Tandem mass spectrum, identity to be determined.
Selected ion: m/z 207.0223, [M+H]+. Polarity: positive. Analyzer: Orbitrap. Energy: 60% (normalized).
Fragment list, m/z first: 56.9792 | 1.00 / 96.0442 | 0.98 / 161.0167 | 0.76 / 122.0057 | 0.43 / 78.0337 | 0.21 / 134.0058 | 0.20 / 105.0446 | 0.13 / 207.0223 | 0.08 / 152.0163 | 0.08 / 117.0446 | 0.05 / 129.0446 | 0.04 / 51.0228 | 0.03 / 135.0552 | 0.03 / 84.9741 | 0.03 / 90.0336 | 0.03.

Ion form [M+H]+; neutral M computed as 207.0223 - 1.0073 = 206.0150.
Within 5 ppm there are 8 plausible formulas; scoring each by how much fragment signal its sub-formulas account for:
C9H6N2O2S +0.1 ppm, 100%
C8H8ClFO3 +2.1 ppm, 1%
C9H3F5 -2.3 ppm, 1%
C7H8FO4P +2.9 ppm, 1%
The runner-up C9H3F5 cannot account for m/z 161.0167, which C9H6N2O2S explains as C8H5N2S+.
The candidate C9H6N2O2S wins on explained fragment intensity; error +0.1 ppm, RDBE 8.
Which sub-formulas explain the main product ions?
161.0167 C8H5N2S+, loss of formic acid (or H2O + CO) (CH2O2)
78.0337 C5H4N+, loss of C4H3NO2S
Q: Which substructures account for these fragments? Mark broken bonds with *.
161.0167 *c1csc(-c2ccccn2)n1
78.0337 *c1ccccn1
Formula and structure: C9H6N2O2S; O=C(O)c1csc(-c2ccccn2)n1
